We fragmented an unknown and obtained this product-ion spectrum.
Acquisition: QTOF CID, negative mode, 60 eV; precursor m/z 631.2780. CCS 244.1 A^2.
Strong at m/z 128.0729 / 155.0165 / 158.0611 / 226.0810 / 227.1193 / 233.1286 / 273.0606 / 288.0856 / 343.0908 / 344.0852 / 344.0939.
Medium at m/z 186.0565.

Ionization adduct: [2M-H]-
Which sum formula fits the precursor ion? C34H39N4O8-
Propose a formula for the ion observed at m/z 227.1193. C14H15N2O-
Formula: C17H20N2O4
Compound: (2R)-1-[2-(5-methoxy-1H-indol-3-yl)acetyl]piperidine-2-carboxylic acid
SMILES: [nH]1cc(CC(=O)N2CCCCC2C(=O)O)c2cc(OC)ccc12
